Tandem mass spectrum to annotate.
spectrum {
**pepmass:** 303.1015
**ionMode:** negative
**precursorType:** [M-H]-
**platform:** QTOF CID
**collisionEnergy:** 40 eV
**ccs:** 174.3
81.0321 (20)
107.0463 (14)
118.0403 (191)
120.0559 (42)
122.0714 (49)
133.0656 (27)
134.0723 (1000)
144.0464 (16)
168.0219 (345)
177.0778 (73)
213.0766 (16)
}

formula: C15H17ClN4O
smiles: Cc1ccc(C(=O)N2CCCCC2c2nc[nH]n2)cc1Cl
